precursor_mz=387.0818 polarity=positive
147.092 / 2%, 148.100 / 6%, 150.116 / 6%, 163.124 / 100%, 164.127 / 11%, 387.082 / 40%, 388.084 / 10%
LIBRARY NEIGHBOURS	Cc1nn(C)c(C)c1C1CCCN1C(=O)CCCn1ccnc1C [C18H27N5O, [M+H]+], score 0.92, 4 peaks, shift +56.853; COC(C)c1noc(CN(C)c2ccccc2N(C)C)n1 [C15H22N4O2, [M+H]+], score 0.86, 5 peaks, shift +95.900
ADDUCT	[M+H]+
FORMULA	C18H19BrN4O
PRECURSOR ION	C18H20BrN4O+
FRAGMENTS	163.124 C10H15N2+, 150.116 C9H14N2+, 148.100 C9H12N2+
SMILES	CN(C)c1ccccc1N(C)Cc1nnc(-c2ccccc2Br)o1
INSTRUMENT	Bruker timsTOF Pro 2
COLLISION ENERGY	20 eV
CCS	181.6
